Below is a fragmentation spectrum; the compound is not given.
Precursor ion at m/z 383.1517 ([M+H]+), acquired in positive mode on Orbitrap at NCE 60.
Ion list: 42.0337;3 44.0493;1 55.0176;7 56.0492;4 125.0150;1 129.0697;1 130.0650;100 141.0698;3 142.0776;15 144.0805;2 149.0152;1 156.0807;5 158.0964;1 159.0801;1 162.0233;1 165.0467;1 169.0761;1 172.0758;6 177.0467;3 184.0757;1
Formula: C22H23ClN2O2
Smiles: N1(C(=O)CCc2c[nH]c3ccccc23)CCC(O)(c2ccc(Cl)cc2)CC1
